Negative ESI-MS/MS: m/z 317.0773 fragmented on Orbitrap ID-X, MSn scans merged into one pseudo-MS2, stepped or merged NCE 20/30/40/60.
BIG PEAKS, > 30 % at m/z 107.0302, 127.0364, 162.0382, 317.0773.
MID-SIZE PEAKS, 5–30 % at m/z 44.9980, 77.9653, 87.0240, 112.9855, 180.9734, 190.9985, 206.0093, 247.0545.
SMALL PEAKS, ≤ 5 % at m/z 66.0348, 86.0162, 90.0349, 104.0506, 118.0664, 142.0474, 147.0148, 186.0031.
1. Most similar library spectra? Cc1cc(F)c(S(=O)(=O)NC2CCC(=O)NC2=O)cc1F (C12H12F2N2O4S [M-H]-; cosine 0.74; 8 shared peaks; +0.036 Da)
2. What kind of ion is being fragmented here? [M-H]-
3. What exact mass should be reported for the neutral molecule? 318.0850
4. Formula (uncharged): C13H16F2N2O3S
5. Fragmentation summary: 206.0093 C7H6F2NO2S-, 127.0364 C7H5F2-, 107.0302 C7H4F-, 87.0240 C7H3-, 77.9653 NO2S-
6. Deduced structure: Cc1cc(F)c(S(=O)(=O)NC2CCCCNC2=O)cc1F
